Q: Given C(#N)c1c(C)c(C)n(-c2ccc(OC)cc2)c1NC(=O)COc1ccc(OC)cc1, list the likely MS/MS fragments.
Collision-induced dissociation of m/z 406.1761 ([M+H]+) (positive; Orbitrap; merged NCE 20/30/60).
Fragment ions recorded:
Mz 79.0537 Int 14 <C6H7+>
Mz 94.0410 Int 10
Mz 95.0487 Int 28 <C6H7O+>
Mz 109.0645 Int 45 <C7H9O+>
Mz 121.0645 Int 50 <C8H9O+>
Mz 122.0597 Int 47 <C7H8NO+>
Mz 125.0593 Int 22 <C7H9O2+>
Mz 135.0549 Int 18
Mz 137.0595 Int 83 <C8H9O2+>
Mz 211.0861 Int 17 <C13H11N2O+>
Mz 226.1099 Int 19 <C14H14N2O+>
Mz 240.1130 Int 19 <C14H14N3O+>
Mz 242.1288 Int 40 <C14H16N3O+>
Mz 254.1287 Int 100 <C15H16N3O+>
Mz 255.1364 Int 15
Mz 282.1239 Int 37 <C16H16N3O2+>
Mz 283.1318 Int 39
Mz 378.1807 Int 62 <C22H24N3O3+>
Mz 388.1646 Int 9 <C23H22N3O3+>
Mz 406.1760 Int 48 <C23H24N3O4+>
